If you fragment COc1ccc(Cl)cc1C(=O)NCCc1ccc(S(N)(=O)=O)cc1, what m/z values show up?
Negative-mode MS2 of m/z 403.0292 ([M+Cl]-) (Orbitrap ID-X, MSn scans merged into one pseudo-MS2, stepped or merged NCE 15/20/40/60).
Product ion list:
s >30%: [367.0508 [C16H16ClN2O4S-], 353.0350, 170.0011 [C7H5ClNO2-], 44.9977]
m 5-30%: [126.9953 [C6H4ClO-], 41.9982 [CNO-]]
w <5%: [151.9908 [C7H3ClNO-], 116.0141 [C7H2NO-], 78.9733 [HNO2S-]]
